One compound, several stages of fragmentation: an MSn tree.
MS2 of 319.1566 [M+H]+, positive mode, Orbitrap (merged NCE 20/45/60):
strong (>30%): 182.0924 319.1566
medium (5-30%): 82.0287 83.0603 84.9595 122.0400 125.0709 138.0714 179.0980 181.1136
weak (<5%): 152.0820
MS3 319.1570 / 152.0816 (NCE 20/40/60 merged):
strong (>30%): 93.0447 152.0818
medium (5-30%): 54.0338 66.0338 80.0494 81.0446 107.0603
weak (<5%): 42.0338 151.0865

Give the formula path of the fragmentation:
C16H20FN4O2+, minus C9H10FNO gives C7H10N3O+
- Empirical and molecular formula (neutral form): C16H19FN4O2
- Which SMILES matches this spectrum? Cn1c(N2CCN(c3ccccc3F)CC2)cc(=O)n(C)c1=O
